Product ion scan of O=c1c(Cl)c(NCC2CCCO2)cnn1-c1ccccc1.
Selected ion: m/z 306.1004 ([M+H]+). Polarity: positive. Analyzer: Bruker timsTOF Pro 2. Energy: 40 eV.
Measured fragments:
67.055	5	C5H7+
77.039	27	C6H5+
85.065	9	C5H9O+
92.049	13
93.057	5
94.065	6
104.050	21
105.047	9
128.986	5	C4H2ClN2O+
146.012	3	C4H5ClN3O+
206.025	5
207.033	6	C10H8ClN2O+
222.044	100	C10H9ClN3O+
226.098	3	C13H12N3O+
234.044	17	C11H9ClN3O+
260.059	7	C13H11ClN3O+
306.101	35	C15H17ClN3O2+
